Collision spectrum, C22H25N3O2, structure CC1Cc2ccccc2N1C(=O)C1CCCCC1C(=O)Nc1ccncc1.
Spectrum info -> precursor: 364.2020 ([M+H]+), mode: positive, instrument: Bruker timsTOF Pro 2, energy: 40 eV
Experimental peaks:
132.0813 : 9 / 160.0764 : 38 / 224.1439 : 9 / 231.1138 : 17 / 242.1178 : 7 / 242.1545 : 21 / 270.1494 : 100
CCS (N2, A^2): 194.7
